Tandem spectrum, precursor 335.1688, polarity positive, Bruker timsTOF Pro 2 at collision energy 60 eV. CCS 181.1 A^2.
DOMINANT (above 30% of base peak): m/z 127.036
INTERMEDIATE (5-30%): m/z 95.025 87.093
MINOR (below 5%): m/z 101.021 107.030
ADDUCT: [M+H]+
FRAGMENTS: 127.036 C7H5F2+; 95.025 C4H3N2O+; 87.093 C4H11N2+
FORMULA: C17H20F2N4O
GROUPS: amide, tertiary amine, benzene ring, piperazine, pyrazole, aryl fluoride
SMILES: N1(C(=O)c2cn[nH]c2)CCN(C(CC)c2ccc(F)cc2F)CC1
NAME: 1-[1-(2,4-difluorophenyl)propyl]-4-(1H-pyrazole-4-carbonyl)piperazine
